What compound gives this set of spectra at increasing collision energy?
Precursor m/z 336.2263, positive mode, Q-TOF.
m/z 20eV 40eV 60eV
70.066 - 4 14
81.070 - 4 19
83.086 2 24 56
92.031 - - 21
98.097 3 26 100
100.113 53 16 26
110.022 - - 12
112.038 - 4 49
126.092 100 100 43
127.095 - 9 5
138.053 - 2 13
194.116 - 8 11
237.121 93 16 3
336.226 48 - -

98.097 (C6H12N+) becomes the base peak at high energy, while 126.092 (C7H12NO+) holds that role at low energy.
ADDUCT: [M+H]+
FORMULA: C16H28F3N3O
SMILES: CC1CCCCN1C(=O)NCCC1CCN(CC(F)(F)F)CC1
